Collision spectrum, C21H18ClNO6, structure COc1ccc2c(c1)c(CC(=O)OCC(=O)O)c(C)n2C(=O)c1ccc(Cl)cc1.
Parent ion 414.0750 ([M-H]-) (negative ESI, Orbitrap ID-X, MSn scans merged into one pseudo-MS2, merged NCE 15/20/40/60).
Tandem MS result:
75.0083|999
158.0607|25
282.0316|34
312.0785|54
414.0735|47
